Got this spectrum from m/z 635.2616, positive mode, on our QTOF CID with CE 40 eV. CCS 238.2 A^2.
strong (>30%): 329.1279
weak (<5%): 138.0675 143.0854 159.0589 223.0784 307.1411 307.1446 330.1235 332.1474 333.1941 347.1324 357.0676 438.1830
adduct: [2M+Na]+
formula: C19H18N2O2
smiles: N#Cc1cccc(C(=O)NCC2CCOC2c2ccccc2)c1
